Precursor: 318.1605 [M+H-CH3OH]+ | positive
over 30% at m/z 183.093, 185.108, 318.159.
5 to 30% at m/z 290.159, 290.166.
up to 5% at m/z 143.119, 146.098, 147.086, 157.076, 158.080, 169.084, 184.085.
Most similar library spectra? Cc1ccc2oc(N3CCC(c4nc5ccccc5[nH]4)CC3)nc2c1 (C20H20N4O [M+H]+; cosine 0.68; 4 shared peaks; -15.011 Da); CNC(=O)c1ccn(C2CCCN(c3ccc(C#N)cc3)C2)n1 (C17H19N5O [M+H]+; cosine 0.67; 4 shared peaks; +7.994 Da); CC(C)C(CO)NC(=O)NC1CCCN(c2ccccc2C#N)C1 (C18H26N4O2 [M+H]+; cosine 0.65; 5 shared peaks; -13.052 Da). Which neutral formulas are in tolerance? C21H23N3O2 (+1.2 ppm), C13H24F5N3O2 (+1.6 ppm), C14H20FN9O (+5.6 ppm); 39 CHNOPSFCl formulas within 10 ppm. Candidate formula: C21H23N3O2. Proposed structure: COC(C(=O)NC1CCN(c2ccccc2C#N)CC1)c1ccccc1. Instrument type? Bruker timsTOF Pro 2. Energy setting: 20 eV. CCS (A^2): 174.5.
